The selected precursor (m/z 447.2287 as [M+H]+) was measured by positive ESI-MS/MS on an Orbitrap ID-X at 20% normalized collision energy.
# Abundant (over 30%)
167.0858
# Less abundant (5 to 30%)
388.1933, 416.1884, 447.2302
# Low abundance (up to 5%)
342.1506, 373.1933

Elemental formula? C27H30N2O4
Precursor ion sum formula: C27H31N2O4+
Note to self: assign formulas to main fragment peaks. 416.1884 C26H26NO4+; 388.1933 C25H26NO3+; 342.1506 C23H20NO2+; 167.0858 C13H11+
Annotated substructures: ester, amide, lactam, benzene ring
What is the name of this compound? Fumarate hydratase-IN-1
Enter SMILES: CCOC(=O)C12CCCC=C1N(Cc1ccc(-c3ccccc3)cc1)C(=O)C2CC(=O)NC
